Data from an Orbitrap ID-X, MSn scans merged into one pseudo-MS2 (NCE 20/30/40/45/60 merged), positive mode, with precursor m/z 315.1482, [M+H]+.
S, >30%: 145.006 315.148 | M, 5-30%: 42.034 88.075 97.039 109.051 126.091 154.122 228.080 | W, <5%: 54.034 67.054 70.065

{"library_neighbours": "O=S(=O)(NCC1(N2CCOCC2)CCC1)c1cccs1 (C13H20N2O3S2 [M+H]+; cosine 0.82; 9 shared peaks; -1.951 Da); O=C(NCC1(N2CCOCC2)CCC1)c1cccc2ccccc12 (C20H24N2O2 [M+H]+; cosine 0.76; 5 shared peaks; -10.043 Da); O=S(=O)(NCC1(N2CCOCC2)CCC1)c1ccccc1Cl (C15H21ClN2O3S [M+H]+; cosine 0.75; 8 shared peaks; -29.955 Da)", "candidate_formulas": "C13H22N4O3S (-1.1 ppm), C13H19F5N2O (-2.6 ppm), C12H26O7S (+3.2 ppm), C15H23ClN2O3 (+3.8 ppm), C14H23N2O4P (+4.4 ppm); 20 CHNOPSFCl formulas within 5 ppm", "formula": "C13H22N4O3S", "rdbe": "5", "smiles": "Cn1cc(S(=O)(=O)NCC2(N3CCOCC3)CCC2)cn1"}
